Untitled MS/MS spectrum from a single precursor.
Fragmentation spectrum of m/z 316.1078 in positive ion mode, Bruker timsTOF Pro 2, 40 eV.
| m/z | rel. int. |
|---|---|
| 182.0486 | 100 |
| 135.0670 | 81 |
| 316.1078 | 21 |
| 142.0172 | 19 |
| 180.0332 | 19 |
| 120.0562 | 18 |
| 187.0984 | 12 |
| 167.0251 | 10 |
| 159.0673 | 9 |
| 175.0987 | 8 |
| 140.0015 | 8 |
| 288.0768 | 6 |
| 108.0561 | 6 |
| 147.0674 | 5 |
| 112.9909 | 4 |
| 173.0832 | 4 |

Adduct [M+H]+ -> M = 316.1078 - 1.0073 = 315.1005 Da
10 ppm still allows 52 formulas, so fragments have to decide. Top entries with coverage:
C9H11F2N9O2 +0.5 ppm, 97%
C10H15FN7O2P -1.2 ppm, 98%
C11H17N5O4S +1.3 ppm, 100%
C11H15ClFN7O -1.7 ppm, 98%
C14H14ClN7 +1.9 ppm, 100%
Fragment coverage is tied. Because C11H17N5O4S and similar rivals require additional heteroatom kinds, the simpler C14H14ClN7 is chosen (+1.9 ppm; RDBE 11).
Identify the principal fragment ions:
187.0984 C10H11N4+, loss of C4H4ClN3
182.0486 C8H9ClN3+, loss of C6H6N4
180.0332 C8H7ClN3+, loss of C6H8N4
175.0987 C9H11N4+, loss of C5H4ClN3
167.0251 C7H6ClN3+, loss of C7H9N4
159.0673 C8H7N4+, loss of C6H8ClN3
142.0172 C5H5ClN3+, loss of C9H10N4
135.0670 C6H7N4+, loss of C8H8ClN3
120.0562 C6H6N3+, loss of C8H9ClN4
Structural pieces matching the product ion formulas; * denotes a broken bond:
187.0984 *CCC(C*)Nc1ccc2nccn2n1
182.0486 *C1CCN(c2ncc(Cl)cn2)C1
180.0332 *C1CCN(c2ncc(Cl)cn2)C1
167.0251 *CCN(C*)c1ncc(Cl)cn1
So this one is 1-(5-chloropyrimidin-2-yl)-N-{imidazo[1,2-b]pyridazin-6-yl}pyrrolidin-3-amine, C14H14ClN7, with SMILES Clc1cnc(N2CCC(Nc3ccc4nccn4n3)C2)nc1.
